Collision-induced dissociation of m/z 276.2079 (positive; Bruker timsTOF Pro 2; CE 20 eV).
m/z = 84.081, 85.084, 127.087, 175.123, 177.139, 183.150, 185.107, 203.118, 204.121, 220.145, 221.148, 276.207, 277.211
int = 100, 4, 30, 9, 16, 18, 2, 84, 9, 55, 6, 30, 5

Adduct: [M+H]+
Formula: C16H25N3O
Smiles: CC(C)(C)NC(=O)N1CCCC(Nc2ccccc2)C1
